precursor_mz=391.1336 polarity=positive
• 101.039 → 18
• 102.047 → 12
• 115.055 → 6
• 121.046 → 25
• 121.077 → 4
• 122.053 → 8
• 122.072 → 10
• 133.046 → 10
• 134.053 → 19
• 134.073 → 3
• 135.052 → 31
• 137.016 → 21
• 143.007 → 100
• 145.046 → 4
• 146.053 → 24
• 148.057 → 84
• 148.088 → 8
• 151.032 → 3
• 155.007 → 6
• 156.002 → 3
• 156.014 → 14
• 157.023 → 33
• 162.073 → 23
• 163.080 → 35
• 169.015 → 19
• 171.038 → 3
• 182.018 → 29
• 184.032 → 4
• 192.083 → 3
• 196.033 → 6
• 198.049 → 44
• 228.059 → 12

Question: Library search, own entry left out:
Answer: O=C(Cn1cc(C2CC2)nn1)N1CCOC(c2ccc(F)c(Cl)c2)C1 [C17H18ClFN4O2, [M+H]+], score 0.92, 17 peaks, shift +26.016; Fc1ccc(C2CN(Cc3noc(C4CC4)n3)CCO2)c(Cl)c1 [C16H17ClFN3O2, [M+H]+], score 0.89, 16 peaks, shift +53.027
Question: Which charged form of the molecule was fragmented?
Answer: [M+H]+
Question: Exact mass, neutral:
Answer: 390.1259
Question: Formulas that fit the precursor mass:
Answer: C19H20ClFN4O2 (+1.1 ppm), C22H24F2S2 (-6.2 ppm), C12H19FN8O4S (+7.5 ppm), C16H24Cl2N4O3 (+9.7 ppm); 151 CHNOPSFCl formulas within 10 ppm
Question: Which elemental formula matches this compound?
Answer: C19H20ClFN4O2
Question: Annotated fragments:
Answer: 198.049 C10H10ClFN+, 148.057 C9H7FN+, 143.007 C7H5ClF+
Question: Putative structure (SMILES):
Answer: Cc1c(-c2cc(CN3CCOC(c4ccc(F)c(Cl)c4)C3)on2)cnn1C
Question: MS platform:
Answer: Bruker timsTOF Pro 2
Question: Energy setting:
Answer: 60 eV
Question: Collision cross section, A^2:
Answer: 202.6
